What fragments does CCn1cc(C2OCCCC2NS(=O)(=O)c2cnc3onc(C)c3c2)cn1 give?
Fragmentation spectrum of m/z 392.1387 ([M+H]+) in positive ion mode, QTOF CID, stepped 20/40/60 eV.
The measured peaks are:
mass;intensity %;Annotation
392.139;100;C17H22N5O4S+
98.061;98;C5H8NO+
97.077;48;C5H9N2+
296.070;28;C12H14N3O4S+
179.119;27;C10H15N2O+
109.077;16;C6H9N2+
195.137;14;
70.066;14;C4H8N+
151.111;10;
133.040;9;C7H5N2O+
150.104;6;C8H12N3+
80.050;6;C5H6N+
Collision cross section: 193.1
